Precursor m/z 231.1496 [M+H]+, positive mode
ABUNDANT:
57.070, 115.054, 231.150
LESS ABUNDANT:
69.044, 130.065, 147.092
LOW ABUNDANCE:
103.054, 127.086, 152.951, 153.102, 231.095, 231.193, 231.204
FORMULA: C14H18N2O
PRECURSOR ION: C14H19N2O+
GROUPS: amide; benzene ring
SMILES: c1ccccc1C1CC=NN1C(=O)C(C)(C)C
INSTRUMENT: Orbitrap ID-X
COLLISION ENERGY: NCE 20
